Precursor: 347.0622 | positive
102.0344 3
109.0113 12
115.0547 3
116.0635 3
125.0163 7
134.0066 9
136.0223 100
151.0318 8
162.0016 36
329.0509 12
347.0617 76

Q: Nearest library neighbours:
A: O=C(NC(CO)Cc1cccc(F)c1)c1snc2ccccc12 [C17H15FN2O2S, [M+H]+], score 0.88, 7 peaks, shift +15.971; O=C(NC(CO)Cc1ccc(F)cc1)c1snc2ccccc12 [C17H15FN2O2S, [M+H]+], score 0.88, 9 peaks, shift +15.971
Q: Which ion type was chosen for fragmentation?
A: [M+H]+
Q: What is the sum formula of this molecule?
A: C17H15ClN2O2S
Q: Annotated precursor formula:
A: C17H16ClN2O2S+
Q: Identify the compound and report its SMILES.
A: O=C(NCC(CO)c1ccc(Cl)cc1)c1snc2ccccc12
Q: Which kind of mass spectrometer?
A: Bruker timsTOF Pro 2
Q: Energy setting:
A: 20/40/60 eV combined
Q: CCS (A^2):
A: 178.2
